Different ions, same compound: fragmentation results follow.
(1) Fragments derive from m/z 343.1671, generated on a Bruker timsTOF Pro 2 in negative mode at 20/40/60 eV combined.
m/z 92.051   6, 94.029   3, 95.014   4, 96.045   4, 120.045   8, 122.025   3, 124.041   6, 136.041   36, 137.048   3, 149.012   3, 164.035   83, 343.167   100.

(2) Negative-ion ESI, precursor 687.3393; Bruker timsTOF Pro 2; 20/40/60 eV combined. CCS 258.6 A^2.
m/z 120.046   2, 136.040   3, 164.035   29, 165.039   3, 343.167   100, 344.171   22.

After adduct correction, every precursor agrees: 344.1744 from 343.1671 as [M-H]-, 344.1733 from 687.3393 as [2M-H]-.
1. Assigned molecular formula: C19H24N2O4
2. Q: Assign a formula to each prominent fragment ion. from the [M-H]- precursor, 164.035 C8H6NO3-; 136.041 C7H6NO2-; 124.041 C6H6NO2-; 120.045 C7H6NO-; 92.051 C6H6N-
3. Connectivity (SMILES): COc1c(C)cc(CN(C)C(=O)Cn2c(C)cc(O)cc2=O)cc1C
